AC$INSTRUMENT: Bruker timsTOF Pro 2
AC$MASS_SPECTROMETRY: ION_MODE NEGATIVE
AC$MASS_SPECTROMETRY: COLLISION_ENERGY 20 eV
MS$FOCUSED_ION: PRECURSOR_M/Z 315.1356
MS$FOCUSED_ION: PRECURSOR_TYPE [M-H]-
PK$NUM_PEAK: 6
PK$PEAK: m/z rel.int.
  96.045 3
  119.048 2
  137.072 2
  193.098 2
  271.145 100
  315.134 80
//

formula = C17H20N2O4
precursor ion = C17H19N2O4-
smiles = O=C(O)c1ccc(C(=O)NC2CCN(C(=O)C3CC3)CC2)cc1
